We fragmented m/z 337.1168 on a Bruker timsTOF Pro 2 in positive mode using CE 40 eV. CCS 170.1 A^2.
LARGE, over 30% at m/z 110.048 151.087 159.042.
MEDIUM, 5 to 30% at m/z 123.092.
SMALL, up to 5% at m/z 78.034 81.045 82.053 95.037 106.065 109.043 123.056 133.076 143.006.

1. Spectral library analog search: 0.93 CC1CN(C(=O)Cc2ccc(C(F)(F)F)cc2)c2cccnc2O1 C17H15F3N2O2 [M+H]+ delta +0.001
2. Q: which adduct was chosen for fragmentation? [M+H]+
3. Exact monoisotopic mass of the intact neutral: 336.1086
4. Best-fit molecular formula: C17H15F3N2O2
5. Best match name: 1-{3-methyl-1H,2H,3H-pyrido[2,3-b][1,4]oxazin-1-yl}-2-[2-(trifluoromethyl)phenyl]ethan-1-one
6. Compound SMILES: CC1CN(C(=O)Cc2ccccc2C(F)(F)F)c2cccnc2O1
